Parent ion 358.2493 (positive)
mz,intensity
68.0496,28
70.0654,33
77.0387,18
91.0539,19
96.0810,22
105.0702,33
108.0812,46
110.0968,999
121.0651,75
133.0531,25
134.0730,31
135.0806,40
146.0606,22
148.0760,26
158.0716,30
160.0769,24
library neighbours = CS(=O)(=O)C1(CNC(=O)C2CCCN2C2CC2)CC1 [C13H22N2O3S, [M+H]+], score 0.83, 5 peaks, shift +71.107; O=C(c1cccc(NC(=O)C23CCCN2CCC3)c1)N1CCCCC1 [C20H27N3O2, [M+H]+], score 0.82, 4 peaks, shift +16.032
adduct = [M+H]+
neutral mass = 357.2416
formula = C21H31N3O2
fragments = 121.0651 C8H9O+, 110.0968 C7H12N+, 108.0812 C7H10N+
smiles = N1(C2CC2)CCCC1C(=O)NCC(c1ccc(OC)cc1)N1CCCC1
instrument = Bruker timsTOF Pro 2
collision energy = 60 eV
ccs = 191.1
